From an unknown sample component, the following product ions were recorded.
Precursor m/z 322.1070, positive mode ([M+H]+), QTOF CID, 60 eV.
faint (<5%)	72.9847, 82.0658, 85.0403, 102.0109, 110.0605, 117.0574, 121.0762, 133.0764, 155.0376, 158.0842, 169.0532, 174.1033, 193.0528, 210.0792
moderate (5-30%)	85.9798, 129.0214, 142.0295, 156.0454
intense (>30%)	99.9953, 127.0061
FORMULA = C14H16ClN5O2
SMILES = n1cc(Cl)c(C(=O)NC2CCCC2Oc2cn[nH]c2)nc1C
